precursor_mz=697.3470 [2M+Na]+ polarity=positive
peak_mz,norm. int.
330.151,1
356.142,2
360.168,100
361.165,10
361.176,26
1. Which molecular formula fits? C20H23N3O2
2. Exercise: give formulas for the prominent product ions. 360.168 C20H23N3NaO2+
3. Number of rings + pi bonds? 11
4. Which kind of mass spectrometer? Bruker timsTOF Pro 2
5. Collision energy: 60 eV
6. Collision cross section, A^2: 261.5
